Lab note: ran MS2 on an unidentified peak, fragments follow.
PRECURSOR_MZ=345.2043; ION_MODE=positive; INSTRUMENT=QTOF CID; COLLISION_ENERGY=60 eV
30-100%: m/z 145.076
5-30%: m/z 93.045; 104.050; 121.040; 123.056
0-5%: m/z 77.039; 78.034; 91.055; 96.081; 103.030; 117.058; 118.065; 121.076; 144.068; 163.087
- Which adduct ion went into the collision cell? [M+H]+
- What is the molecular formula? C17H24N6O2
- Any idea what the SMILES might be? CC(C)Nc1ncccc1C(=O)N1CCCC(O)(Cn2ccnn2)C1
